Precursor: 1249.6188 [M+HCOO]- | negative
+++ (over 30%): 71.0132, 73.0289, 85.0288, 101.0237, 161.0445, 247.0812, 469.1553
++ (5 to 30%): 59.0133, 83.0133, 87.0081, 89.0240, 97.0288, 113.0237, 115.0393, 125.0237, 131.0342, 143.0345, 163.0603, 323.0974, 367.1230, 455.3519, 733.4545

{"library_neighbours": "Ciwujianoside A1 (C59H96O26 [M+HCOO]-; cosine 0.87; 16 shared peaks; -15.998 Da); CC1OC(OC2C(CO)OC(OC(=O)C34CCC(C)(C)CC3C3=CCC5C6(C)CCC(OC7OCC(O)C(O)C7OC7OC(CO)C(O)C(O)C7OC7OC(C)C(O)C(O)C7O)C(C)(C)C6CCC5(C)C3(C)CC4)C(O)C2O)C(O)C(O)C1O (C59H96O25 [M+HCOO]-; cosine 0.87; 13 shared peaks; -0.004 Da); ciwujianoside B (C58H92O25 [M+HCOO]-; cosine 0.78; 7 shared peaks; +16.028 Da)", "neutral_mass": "1204.6241", "formula": "C59H96O25", "class": "Lipids and lipid-like molecules > Prenol lipids", "np_class": "Terpenoids > Triterpenoids", "smiles": "CC1OC(OC2C(CO)OC(OCC3OC(OC(=O)C45CCC(C)(C)CC4C4=CCC6C7(C)CCC(OC8OCC(O)C(O)C8OC8OC(C)C(O)C(O)C8O)C(C)(C)C7CCC6(C)C4(C)CC5)C(O)C(O)C3O)C(O)C2O)C(O)C(O)C1O", "name": "Hederasaponin B", "instrument": "Orbitrap ID-X", "collision_energy": "merged NCE 15/20/60"}
